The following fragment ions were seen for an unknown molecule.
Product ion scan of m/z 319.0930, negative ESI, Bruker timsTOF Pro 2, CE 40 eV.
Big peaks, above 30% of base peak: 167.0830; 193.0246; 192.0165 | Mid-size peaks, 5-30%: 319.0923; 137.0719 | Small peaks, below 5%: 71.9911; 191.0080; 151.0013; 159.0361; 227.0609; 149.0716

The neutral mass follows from [M-H]- as 319.0930 + 1.0073 = 320.1003 Da.
Accurate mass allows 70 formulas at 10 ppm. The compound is C16H17FN2O2S (+2.5 ppm, 9 rings plus double bonds).
Fragment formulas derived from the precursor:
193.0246 C9H6FN2S-, loss of C7H10O2
192.0165 C9H5FN2S-, loss of C7H11O2
191.0080 C9H4FN2S-, loss of C7H12O2
The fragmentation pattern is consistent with O=C(CCC1CCCO1)Nc1nc(-c2cccc(F)c2)cs1, formula C16H17FN2O2S.
